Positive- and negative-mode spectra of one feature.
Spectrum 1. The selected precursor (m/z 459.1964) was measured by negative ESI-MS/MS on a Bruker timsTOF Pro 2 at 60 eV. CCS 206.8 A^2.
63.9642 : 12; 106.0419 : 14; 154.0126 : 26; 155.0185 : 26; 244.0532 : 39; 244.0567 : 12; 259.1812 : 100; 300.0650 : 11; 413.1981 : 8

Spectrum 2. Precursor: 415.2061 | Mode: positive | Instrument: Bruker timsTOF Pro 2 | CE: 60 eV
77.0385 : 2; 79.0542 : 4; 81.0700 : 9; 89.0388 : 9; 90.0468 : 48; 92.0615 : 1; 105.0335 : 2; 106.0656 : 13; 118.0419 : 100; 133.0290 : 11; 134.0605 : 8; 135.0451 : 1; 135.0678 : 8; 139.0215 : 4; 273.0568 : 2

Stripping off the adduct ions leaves 414.1982 from 459.1964 as [M+HCOO]-; 414.1988 from 415.2061 as [M+H]+.
Neutral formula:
C23H30N2O3S
Annotated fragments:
from the [M+H]+ precursor, 118.0419 C8H6O+; 106.0656 C7H8N+; 90.0468 C7H6+; 89.0388 C7H5+; 81.0700 C6H9+
Give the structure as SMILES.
Cc1ccc(S(=O)(=O)Cc2ccc(C(=O)NCC3(N(C)C)CCCC3)cc2)cc1
